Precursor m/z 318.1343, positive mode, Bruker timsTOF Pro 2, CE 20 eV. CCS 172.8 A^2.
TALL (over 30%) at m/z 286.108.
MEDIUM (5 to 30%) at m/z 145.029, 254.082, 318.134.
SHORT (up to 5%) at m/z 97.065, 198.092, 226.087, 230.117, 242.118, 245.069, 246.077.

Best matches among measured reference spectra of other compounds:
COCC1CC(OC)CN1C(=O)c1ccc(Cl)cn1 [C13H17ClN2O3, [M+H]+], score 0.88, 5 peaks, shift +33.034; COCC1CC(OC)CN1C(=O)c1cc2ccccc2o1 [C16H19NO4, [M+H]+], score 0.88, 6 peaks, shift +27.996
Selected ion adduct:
[M+H]+
Formula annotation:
C17H19NO5
What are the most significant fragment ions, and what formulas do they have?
286.108 C16H16NO4+; 254.082 C15H12NO3+; 145.029 C9H5O2+
Sum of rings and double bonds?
9
Output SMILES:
COCC1CC(OC)CN1C(=O)c1cc2ccccc2c(=O)o1
